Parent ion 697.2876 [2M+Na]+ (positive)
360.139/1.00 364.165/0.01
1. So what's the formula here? C18H21F2NO3
2. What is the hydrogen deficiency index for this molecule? 8
3. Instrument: Bruker timsTOF Pro 2
4. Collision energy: 40 eV
5. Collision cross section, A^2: 258.6
